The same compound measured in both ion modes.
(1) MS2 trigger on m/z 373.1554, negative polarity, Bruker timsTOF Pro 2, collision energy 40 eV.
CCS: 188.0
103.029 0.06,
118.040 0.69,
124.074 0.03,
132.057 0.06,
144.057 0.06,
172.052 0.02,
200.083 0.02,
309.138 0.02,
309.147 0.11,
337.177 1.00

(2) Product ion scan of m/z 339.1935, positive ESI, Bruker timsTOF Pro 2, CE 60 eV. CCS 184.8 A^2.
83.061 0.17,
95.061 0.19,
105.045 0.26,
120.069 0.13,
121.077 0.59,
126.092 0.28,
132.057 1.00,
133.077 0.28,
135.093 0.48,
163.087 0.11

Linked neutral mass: 338.1860 from 373.1554 as [M+Cl]-; 338.1862 from 339.1935 as [M+H]+
What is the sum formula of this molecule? C18H22N6O
Annotated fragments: from the [M+Cl]- precursor, 337.177 C18H21N6O-; 309.147 C16H17N6O-; 144.057 C8H6N3-; 118.040 C6H4N3-; 103.029 C6H3N2-
Structure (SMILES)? CCN1C(=O)CCC(CNc2ccnc(C#N)c2)C1c1nccn1C
